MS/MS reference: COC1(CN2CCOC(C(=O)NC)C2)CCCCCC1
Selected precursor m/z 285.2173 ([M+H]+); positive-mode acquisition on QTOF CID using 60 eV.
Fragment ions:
Mid-size peaks, 5-30%: 68.0498 [C4H6N+]; 70.0654 [C4H8N+]; 77.0379; 80.0508 [C5H6N+]; 96.0444 [C5H6NO+]; 100.0760 [C5H10NO+]; 105.0699 [C8H9+]; 109.1016 [C8H13+]; 114.0541 [C5H8NO2+]; 122.0965 [C8H12N+]; 157.0978 [C7H13N2O2+]; 194.1558 | Big peaks, 30-100%: 67.0545 [C5H7+]; 79.0545 [C6H7+]; 81.0694 [C6H9+]; 86.0607 [C4H8NO+]; 91.0540 [C7H7+]; 94.0654 [C6H8N+]; 98.0609 [C5H8NO+]
